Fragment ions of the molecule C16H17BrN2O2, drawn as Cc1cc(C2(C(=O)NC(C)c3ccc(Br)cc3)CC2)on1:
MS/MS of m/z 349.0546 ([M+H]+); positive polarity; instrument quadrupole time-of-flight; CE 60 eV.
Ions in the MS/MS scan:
>30%: 104.0625
5-30%: 78.0472 82.0295 103.0547 182.9810
<5%: 77.0392
CCS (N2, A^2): 175.8
